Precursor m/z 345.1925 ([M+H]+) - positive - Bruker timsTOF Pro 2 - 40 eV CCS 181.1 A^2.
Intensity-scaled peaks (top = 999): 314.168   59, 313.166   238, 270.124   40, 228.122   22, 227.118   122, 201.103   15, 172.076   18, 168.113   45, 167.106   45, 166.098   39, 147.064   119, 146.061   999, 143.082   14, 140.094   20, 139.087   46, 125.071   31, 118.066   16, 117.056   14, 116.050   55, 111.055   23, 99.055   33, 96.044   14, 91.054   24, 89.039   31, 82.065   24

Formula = C18H24N4O3
Smiles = COCCN1C(=O)NC2CN(Cc3ccc(C#N)c(OC)c3)CCC21
